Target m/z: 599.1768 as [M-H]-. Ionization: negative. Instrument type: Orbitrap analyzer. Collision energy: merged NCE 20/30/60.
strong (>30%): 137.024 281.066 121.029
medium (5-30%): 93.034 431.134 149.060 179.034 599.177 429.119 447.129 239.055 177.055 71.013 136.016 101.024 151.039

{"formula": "C30H32O13", "smiles": "C12(O)CC3(C)OC(O1)C1(COC(=O)c4ccccc4)C2CC31OC1OC(COC(=O)c2ccc(O)cc2)C(O)C(O)C1O", "name": "mudanpioside C", "main_genus": "Paeonia"}
